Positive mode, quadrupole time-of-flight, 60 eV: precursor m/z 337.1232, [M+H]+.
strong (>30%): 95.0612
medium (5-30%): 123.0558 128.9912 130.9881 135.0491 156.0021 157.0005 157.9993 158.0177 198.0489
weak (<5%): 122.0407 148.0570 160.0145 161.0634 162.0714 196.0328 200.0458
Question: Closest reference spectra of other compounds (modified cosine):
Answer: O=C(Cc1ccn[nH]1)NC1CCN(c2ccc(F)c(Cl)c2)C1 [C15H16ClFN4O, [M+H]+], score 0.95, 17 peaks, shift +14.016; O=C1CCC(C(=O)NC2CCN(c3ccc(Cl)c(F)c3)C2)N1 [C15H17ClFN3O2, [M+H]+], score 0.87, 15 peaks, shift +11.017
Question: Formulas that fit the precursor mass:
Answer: C16H18ClFN4O (+1.8 ppm), C11H23F3N2O2S2 (+1.8 ppm), C11H18F2N6O2S (-6.2 ppm), C10H21N6O3PS (+7.7 ppm), C13H18F2N2O6 (+7.8 ppm); 76 CHNOPSFCl formulas within 10 ppm
Question: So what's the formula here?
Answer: C16H18ClFN4O
Question: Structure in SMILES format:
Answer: Cc1cc(CC(=O)NC2CCN(c3ccc(Cl)c(F)c3)C2)n[nH]1
